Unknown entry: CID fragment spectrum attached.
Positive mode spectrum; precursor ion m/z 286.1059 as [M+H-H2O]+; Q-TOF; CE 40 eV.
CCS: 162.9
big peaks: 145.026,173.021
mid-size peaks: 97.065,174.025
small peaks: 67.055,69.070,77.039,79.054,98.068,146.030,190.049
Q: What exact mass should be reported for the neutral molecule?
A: 303.1082
Q: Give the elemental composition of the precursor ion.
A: C14H15F3NO2+
Q: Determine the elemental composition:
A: C14H16F3NO3
Q: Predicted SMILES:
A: O=C(NCC1(O)CCOCC1)c1ccc(C(F)(F)F)cc1
